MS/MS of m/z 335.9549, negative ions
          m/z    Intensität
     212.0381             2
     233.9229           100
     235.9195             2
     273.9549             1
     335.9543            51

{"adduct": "[M-H]-", "formula": "C10H12BrNO5S", "precursor_ion": "C10H11BrNO5S-", "fragments": "233.9229 C6H5BrNO2S-", "smiles": "S(=O)(=O)(NCC(C)(O)C(=O)O)c1ccccc1Br", "instrument": "Bruker timsTOF Pro 2", "collision_energy": "20 eV", "ccs": "159.7"}
